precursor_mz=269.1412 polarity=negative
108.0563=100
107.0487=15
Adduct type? [M-H]-. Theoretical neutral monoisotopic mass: 270.1481. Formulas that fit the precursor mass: C15H18N4O (+1.5 ppm), C9H20F2N4O3 (-6.9 ppm), C10H24FN2O3P (-8.8 ppm); 16 CHNOPSFCl formulas within 10 ppm. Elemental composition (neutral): C15H18N4O. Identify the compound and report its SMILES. Cc1ccc(C(=O)NCCn2cnnc2C2CC2)cc1. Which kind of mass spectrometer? Bruker timsTOF Pro 2. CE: 60 eV. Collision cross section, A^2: 181.4.
